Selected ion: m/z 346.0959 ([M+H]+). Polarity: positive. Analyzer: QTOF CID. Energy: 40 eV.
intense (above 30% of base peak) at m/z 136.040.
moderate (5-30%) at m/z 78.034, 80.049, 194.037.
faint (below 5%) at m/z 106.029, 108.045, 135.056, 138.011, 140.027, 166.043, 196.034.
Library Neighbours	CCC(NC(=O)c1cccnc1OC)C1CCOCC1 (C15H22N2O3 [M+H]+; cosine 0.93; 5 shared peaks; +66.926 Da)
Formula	C17H16ClN3O3
Rdbe	11
Groups	amide; lactam; methoxy; benzene ring; pyridine; aryl chloride
Smiles	COc1ncccc1C(=O)NC1CCN(c2ccccc2Cl)C1=O
